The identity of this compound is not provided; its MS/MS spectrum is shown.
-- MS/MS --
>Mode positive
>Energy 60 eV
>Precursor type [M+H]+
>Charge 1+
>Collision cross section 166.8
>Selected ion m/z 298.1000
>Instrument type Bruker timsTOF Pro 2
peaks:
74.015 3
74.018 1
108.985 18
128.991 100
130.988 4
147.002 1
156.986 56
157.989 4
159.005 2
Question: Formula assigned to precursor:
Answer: C15H18ClFNO2+
Question: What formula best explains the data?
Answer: C15H17ClFNO2
Question: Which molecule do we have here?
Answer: 1-[1-(5-chloro-2-fluorobenzoyl)piperidin-4-yl]cyclopropan-1-ol
Question: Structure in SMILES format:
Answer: O=C(c1cc(Cl)ccc1F)N1CCC(C2(O)CC2)CC1
